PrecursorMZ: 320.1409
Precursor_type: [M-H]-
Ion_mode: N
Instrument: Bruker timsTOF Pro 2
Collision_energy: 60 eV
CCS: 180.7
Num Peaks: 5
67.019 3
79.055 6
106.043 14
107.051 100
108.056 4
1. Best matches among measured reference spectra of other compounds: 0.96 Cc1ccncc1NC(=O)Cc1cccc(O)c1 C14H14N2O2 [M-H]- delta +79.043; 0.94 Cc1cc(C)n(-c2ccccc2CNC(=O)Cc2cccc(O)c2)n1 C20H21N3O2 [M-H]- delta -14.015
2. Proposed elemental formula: C19H19N3O2
3. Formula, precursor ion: C19H18N3O2-
4. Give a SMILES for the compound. Cn1cc(CNC(=O)Cc2cccc(O)c2)c(-c2ccccc2)n1
